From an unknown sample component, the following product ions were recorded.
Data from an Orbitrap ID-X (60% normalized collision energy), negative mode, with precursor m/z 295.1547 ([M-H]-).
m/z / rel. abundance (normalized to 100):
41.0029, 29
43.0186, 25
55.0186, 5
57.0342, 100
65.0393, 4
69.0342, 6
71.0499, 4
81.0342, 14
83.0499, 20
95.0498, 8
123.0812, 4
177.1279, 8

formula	C16H24O5
groups	carboxylic acid, ketone, alcohol
smiles	CC(=O)CCCC=CC1CC(O)CC1C(O)C=CC(=O)O
